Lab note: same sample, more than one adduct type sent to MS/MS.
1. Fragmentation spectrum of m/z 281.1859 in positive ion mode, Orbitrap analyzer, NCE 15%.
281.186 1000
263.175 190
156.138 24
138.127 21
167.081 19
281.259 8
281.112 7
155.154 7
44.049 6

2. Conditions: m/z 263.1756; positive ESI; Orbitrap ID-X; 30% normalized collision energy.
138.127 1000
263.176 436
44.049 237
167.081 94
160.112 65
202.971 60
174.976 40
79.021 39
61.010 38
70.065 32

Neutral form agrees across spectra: 280.1786 from 281.1859 as [M+H]+, 280.1789 from 263.1756 as [M+H-H2O]+.
- Predicted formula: C15H24N2O3
- Label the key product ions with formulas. from the [M+H-H2O]+ precursor, 167.081 C8H11N2O2+, 138.127 C9H16N+, 70.065 C4H8N+, 44.049 C2H6N+
- Elucidated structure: CC(C)(O)C1CCN(Cc2noc3c2COCC3)CC1
